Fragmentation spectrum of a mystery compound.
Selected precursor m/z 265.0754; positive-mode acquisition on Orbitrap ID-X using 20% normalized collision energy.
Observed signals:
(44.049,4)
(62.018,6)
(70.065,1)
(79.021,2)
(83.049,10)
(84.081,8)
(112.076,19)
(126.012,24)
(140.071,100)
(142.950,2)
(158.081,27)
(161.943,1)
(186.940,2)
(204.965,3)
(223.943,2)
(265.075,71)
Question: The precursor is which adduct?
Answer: [M+H]+
Question: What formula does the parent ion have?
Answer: C11H13N4O2S+
Question: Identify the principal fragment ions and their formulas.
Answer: 126.012 C4H4N3S+; 112.076 C6H10NO+; 83.049 C5H7O+
Question: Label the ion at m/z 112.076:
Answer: C6H10NO+
Question: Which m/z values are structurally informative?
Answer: 84.081 = tetrahydropyridinium (piperidine type)
Question: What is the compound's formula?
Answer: C11H12N4O2S
Question: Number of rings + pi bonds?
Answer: 8
Question: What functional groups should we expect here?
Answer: lactam
Question: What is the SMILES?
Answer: C1(c2nc(-c3ccsn3)no2)CCCN(C)C1=O
